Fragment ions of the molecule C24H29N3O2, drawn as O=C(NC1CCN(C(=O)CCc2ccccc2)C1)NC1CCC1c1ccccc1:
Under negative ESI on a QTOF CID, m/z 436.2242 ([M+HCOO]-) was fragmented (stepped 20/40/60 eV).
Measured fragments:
ProductMz  abundance  label
--------------------------------
111.055    0.34       C5H7N2O-
243.115    0.08
286.154    0.52       C16H20N3O2-
390.217    1.00       C24H28N3O2-
436.221    0.20
Ion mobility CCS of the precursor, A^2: 207.3
